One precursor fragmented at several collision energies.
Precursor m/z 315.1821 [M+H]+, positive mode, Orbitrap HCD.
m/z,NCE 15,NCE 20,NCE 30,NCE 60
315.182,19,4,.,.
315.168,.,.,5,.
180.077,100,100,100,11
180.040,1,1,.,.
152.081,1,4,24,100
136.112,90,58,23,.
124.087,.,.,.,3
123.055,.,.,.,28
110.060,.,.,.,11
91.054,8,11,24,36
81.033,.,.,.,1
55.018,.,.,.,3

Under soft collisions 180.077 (C8H10N3O2+) leads; under hard collisions 152.081 (C7H10N3O+) leads.
fragments	180.077 C8H10N3O2+; 152.081 C7H10N3O+; 136.112 C9H14N+; 123.055 C6H7N2O+; 91.054 C7H7+
formula	C17H22N4O2
smiles	CCc1cc(=O)n(CC(=O)N(CC)Cc2ccccc2)c(N)n1
